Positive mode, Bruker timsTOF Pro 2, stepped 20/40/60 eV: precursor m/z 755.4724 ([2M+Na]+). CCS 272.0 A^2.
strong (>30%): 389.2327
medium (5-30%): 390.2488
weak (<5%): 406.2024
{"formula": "C22H30N4O"}
